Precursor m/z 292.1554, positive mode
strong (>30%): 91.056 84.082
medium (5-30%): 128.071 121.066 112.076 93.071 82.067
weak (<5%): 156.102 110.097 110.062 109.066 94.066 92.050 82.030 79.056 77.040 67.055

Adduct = [M+H]+
Formula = C16H21NO4
Smiles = c1(OCCC(=O)N2CCCC(C(=O)O)C2)cccc(C)c1
Name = 1-[3-(3-methylphenoxy)propanoyl]piperidine-3-carboxylic acid
Instrument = Bruker timsTOF Pro 2
Collision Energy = 60 eV
Ccs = 170.7
